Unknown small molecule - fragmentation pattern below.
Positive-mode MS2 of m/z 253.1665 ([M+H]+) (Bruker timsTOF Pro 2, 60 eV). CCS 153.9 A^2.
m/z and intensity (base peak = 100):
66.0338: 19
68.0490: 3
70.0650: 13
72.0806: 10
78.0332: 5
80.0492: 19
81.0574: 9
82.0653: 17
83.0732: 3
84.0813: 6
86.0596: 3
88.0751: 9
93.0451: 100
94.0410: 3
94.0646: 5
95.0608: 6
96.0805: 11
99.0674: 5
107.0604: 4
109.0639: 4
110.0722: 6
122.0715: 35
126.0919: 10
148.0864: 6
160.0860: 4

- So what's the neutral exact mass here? 252.1586
- Give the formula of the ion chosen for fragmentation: C12H21N4O2+
- Single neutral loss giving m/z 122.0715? C6H13NO2
- What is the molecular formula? C12H20N4O2
- How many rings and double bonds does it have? 5
- Structure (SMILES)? Cc1ccnc(NCC2(CO)COCCN2C)n1
- Which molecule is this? (4-methyl-3-{[(4-methylpyrimidin-2-yl)amino]methyl}morpholin-3-yl)methanol
